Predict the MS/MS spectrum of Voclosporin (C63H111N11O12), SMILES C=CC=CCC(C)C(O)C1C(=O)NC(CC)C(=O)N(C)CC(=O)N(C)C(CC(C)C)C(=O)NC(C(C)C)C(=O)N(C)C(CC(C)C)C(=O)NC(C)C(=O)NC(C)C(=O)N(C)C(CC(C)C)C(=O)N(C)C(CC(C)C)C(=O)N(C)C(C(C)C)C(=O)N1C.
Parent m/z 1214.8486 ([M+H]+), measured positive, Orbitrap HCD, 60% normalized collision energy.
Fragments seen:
72.0440 | 21
86.0960 | 13 (C5H12N+)
95.0852 | 19 (C7H11+)
100.0390 | 17
100.1117 | 100
128.1066 | 49
168.1380 | 41
171.1492 | 16
